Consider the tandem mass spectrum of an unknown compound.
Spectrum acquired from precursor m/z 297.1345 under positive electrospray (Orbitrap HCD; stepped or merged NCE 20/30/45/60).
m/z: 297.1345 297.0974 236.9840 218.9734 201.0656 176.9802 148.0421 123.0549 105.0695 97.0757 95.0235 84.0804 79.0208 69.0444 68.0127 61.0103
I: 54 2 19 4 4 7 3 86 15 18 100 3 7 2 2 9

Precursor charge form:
[M+H]+
What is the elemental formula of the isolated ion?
C16H17N4O2+
Suggest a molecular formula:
C16H16N4O2
Molecular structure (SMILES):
CCn1cc(C(=O)Nc2cc(-c3ncco3)ccc2C)cn1
